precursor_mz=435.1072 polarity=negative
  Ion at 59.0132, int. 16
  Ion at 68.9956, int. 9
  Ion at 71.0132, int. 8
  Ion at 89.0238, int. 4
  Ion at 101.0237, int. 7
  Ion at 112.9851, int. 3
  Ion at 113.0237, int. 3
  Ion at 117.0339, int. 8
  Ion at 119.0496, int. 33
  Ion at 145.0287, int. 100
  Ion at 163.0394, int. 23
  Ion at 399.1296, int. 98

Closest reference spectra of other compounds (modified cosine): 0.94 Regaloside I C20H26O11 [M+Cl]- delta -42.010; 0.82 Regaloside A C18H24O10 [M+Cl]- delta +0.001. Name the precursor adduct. [M+Cl]-. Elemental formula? C18H24O10. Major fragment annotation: 163.0394 C9H7O3-; 145.0287 C9H5O2-; 119.0496 C8H7O-. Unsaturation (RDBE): 7. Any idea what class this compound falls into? Lipids and lipid-like molecules / Glycerolipids. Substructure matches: ester; phenol; alcohol; glycoside; benzene ring. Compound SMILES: O=C(C=Cc1ccc(O)cc1)OC(CO)COC1OC(CO)C(O)C(O)C1O. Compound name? Regaloside H. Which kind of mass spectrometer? Orbitrap ID-X, MSn scans merged into one pseudo-MS2. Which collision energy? merged NCE 15/20/40/60.
